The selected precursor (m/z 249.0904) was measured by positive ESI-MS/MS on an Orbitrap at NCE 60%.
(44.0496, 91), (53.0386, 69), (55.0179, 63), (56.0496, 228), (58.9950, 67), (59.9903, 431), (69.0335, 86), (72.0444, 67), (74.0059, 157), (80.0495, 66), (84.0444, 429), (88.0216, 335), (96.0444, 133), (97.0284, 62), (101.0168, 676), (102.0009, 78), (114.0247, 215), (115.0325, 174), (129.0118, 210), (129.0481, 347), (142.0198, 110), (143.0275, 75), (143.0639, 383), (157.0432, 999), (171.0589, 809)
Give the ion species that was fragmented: [M+H]+. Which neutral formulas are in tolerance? C9H16N2O4S (+0.2 ppm), C17H12O2 (-2.4 ppm), C9H14ClFN4O (-3.6 ppm), C10H9FN6O (+3.8 ppm); 10 CHNOPSFCl formulas within 5 ppm. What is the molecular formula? C9H16N2O4S. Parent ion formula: C9H17N2O4S+. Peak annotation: 171.0589 C7H11N2OS+; 157.0432 C6H9N2OS+; 101.0168 C3H5N2S+. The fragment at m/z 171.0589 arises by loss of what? C2H6O3. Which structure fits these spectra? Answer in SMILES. C(O)C1OC2SC(NCC)=NC2C(O)C1O.
